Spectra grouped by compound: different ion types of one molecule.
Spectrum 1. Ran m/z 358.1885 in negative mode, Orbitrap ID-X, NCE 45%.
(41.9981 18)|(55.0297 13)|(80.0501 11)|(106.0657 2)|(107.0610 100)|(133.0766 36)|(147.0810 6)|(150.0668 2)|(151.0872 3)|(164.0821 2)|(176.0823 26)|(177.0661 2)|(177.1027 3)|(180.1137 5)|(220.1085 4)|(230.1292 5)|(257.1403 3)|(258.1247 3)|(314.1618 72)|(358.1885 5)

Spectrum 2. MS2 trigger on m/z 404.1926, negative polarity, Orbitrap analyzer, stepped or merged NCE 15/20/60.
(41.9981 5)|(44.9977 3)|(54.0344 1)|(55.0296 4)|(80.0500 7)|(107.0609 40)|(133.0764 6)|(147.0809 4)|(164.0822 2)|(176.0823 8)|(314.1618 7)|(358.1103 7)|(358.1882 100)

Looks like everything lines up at 359.1958 from 358.1885 as [M-H]-, 359.1944 from 404.1926 as [M+HCOO]- neutral.
Question: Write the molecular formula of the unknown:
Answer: C18H25N5O3
Question: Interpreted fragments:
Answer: from the [M-H]- precursor, 314.1618 C16H20N5O2-; 176.0823 C9H10N3O-; 133.0766 C8H9N2-; 107.0610 C6H7N2-; 41.9981 CNO-
Question: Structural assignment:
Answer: Cc1noc(C2(C)CCN(C(=O)c3n[nH]c4c3CC(C)OC4C)CC2)n1
